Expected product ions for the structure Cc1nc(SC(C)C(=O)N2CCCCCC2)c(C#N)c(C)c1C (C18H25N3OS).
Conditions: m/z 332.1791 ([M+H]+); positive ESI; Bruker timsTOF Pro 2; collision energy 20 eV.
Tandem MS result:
205.080, 14 C11H13N2S+ | 233.075, 100 C12H13N2OS+ | 235.072, 5 | 332.180, 12 C18H26N3OS+
CCS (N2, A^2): 183.1
